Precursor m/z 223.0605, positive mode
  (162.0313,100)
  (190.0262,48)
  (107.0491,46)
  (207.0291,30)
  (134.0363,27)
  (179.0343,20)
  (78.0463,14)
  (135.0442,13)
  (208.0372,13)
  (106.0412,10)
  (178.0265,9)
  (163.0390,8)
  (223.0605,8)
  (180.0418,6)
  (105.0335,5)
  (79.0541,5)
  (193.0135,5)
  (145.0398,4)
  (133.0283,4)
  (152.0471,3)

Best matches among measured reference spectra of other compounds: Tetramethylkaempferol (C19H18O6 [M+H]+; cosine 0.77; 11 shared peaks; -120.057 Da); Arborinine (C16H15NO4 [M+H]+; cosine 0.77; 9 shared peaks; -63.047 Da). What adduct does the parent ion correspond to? [M+H]+. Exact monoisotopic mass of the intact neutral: 222.0528. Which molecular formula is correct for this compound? C11H10O5. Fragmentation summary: 207.0291 C10H7O5+, 190.0262 C10H6O4+, 162.0313 C9H6O3+. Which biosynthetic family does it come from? Shikimates and Phenylpropanoids; Coumarins; Simple coumarins. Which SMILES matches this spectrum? COc1cc2ccc(=O)oc2c(O)c1OC. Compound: Fraxidin. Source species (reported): Saposhnikovia divaricata, Salsola laricifolia, Fraxinus ornus and others. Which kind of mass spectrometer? Orbitrap ID-X. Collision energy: NCE 45%.
